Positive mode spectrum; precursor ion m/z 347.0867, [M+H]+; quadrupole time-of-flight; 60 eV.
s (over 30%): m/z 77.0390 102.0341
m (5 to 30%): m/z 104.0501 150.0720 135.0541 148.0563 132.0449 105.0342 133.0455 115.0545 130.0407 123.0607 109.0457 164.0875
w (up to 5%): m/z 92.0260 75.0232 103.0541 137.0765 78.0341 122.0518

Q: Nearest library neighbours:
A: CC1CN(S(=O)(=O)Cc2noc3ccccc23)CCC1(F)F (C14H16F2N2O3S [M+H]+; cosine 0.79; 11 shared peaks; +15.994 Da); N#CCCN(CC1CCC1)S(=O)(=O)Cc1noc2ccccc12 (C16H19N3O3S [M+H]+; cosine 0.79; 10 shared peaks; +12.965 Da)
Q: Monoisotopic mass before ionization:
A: 346.0787
Q: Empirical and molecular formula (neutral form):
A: C17H15FN2O3S
Q: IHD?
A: 11
Q: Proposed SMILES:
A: O=S(=O)(Cc1noc2ccccc12)N1CCc2cc(F)ccc2C1
